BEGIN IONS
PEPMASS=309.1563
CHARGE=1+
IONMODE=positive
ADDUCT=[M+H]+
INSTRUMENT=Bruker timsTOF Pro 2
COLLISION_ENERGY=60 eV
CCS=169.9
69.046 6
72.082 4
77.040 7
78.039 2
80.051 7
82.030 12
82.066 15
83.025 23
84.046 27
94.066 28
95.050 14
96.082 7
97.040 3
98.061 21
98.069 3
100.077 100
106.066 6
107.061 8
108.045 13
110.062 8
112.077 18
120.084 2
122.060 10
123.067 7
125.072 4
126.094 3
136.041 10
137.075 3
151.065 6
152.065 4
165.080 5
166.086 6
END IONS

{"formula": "C14H20N4O4", "name": "1-{3-[(2R,3S)-2-methyl-3-(3-methyl-1,2,4-oxadiazol-5-yl)morpholine-4-carbonyl]azetidin-1-yl}ethan-1-one", "smiles": "C1CN(C(=O)C2CN(C(C)=O)C2)C(c2nc(C)no2)C(C)O1"}
